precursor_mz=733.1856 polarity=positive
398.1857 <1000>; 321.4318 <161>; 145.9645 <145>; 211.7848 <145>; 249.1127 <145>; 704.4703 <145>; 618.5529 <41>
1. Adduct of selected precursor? [2M+Na]+
2. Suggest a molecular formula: C18H17N3O3S
3. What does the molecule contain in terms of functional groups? amide, benzene ring, piperidine, furan, thiazole
4. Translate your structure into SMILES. o1c(-c2nc(C(=O)N3CCCCC3C(N)=O)cs2)cc2ccccc12
5. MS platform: Bruker timsTOF Pro 2
6. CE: 20/40/60 eV combined
7. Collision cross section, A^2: 284.6
